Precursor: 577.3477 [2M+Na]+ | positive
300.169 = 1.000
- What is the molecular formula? C15H23N3O2
- MS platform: Bruker timsTOF Pro 2
- Which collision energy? 40 eV
- CCS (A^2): 234.0
